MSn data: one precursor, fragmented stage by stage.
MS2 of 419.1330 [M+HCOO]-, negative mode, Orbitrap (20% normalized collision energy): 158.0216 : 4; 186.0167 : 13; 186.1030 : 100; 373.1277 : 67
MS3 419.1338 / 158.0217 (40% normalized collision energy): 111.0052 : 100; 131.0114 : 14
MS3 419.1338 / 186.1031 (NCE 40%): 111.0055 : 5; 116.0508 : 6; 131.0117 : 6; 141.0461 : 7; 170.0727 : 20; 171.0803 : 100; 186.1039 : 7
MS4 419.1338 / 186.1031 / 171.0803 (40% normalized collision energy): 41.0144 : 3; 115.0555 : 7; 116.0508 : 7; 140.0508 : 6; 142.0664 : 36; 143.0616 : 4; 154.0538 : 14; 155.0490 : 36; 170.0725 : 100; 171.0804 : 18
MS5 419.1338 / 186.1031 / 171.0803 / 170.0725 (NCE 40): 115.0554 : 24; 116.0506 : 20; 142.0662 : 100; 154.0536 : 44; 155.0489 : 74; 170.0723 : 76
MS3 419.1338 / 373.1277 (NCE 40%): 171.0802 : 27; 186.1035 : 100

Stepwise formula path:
C20H18F3N4O3-, minus C13H15N3O3 gives C7H3F3N-
C20H18F3N4O3-, minus C9H6F3NO3 gives C11H12N3-, minus CH3 gives C10H9N3-, minus H gives C10H8N3-
C20H18F3N4O3-, minus CH2O2 gives C19H16F3N4O-
- Suggest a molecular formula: C19H17F3N4O
- Top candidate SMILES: N(C(=O)NCc1cc(F)c(F)c(F)c1)c1c(-c2ccccc2)c(C)nn1C
